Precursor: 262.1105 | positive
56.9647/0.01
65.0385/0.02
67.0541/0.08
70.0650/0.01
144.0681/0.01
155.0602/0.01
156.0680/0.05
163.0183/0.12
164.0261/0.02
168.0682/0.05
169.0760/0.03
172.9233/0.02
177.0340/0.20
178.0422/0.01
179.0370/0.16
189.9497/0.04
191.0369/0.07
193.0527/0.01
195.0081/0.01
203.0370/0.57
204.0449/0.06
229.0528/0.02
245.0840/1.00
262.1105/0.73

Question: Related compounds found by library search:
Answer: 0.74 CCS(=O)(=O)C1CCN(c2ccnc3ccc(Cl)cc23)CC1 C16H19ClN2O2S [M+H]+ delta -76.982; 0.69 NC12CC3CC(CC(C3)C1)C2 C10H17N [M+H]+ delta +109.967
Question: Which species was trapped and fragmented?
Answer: [M+H]+
Question: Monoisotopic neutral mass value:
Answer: 261.1033
Question: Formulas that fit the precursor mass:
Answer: C14H16ClN3 (-0.2 ppm), C11H19NO4S (-1.0 ppm), C12H20FNS2 (+4.2 ppm); 8 CHNOPSFCl formulas within 5 ppm
Question: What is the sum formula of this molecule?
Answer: C14H16ClN3
Question: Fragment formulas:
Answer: 245.0840 C14H14ClN2+; 204.0449 C11H9ClN2+; 203.0370 C11H8ClN2+; 191.0369 C10H8ClN2+; 179.0370 C9H8ClN2+; 163.0183 C9H6ClN+; 156.0680 C10H8N2+; 67.0541 C5H7+
Question: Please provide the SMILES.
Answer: NC(CNc1ccnc2cc(Cl)ccc12)C1CC1
Question: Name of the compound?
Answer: N2-(7-chloroquinolin-4-yl)-1-cyclopropylethane-1,2-diamine
Question: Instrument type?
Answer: Orbitrap ID-X
Question: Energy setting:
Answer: merged NCE 20/30/60
